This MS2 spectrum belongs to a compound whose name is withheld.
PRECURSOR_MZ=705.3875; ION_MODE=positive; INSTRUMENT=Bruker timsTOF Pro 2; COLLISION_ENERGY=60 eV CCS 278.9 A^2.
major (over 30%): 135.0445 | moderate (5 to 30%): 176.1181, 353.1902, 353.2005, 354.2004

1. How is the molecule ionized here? [2M+H]+
2. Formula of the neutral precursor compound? C20H24N4O2
3. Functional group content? amide; alcohol; benzene ring; pyrrolidine
4. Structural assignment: O=C(c1ccc(CO)cc1)N1CC(c2nc(C3CC3)n[nH]2)C(C2CC2)C1
